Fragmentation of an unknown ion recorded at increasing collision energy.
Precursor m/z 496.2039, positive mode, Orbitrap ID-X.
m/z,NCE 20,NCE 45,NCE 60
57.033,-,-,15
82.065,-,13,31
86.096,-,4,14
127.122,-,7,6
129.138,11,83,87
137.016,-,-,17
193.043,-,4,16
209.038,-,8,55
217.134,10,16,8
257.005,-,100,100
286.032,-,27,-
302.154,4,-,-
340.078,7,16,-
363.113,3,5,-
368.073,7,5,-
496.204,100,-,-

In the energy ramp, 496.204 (C22H34N5O4S2+) starts as the base peak and 257.005 (C9H9N2O3S2+) ends as it.
1. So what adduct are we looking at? [M+H]+
2. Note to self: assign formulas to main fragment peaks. 340.078 C14H18N3O3S2+; 286.032 C10H12N3O3S2+; 257.005 C9H9N2O3S2+; 193.043 C9H9N2OS+; 137.016 C6H5N2S+; 129.138 C7H17N2+; 86.096 C5H12N+; 82.065 C5H8N+
3. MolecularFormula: C22H33N5O4S2
4. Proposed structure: CCCN1CCN(C(=O)C2CCN(S(=O)(=O)c3cc(-c4noc(CC)n4)sc3C)CC2)CC1
